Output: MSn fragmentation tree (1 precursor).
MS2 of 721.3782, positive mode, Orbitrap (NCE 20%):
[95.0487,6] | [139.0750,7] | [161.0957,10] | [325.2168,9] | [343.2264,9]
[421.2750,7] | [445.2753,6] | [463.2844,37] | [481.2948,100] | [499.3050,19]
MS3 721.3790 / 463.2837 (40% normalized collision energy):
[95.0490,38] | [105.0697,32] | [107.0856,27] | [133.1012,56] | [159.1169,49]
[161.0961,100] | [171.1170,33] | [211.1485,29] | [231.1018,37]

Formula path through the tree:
C38H57O13+, minus C8H18O9 gives C30H39O4+
{"adduct": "[M+H]+", "formula": "C38H56O13", "np_class": "Terpenoids / Triterpenoids / Cucurbitane triterpenoids", "name": "Arvenin I", "smiles": "CC(=O)OC(C)(C)C=CC(=O)C(C)(O)C1C(O)CC2(C)C3CC=C4C(CC(OC5OC(CO)C(O)C(O)C5O)C(=O)C4(C)C)C3(C)C(=O)CC12C"}
